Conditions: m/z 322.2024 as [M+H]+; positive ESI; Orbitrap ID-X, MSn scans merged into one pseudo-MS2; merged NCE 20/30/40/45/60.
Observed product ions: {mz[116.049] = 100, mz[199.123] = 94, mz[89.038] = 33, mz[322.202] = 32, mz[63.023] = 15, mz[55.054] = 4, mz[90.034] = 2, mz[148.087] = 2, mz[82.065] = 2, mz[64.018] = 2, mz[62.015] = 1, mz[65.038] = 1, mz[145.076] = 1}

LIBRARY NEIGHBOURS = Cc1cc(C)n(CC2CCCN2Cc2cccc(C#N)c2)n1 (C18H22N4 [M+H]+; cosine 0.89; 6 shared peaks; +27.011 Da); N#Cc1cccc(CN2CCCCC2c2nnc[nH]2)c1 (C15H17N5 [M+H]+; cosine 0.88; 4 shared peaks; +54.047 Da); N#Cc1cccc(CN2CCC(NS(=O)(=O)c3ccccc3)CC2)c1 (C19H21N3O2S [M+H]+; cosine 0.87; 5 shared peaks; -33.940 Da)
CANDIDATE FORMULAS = C19H23N5 (-0.7 ppm), C11H27N7O2S (+1.3 ppm), C16H29F2NOS (+4.1 ppm); 8 CHNOPSFCl formulas within 5 ppm
FORMULA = C19H23N5
SMILES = Cc1cnc(N(C)C2CCCN(Cc3cccc(C#N)c3)C2)nc1
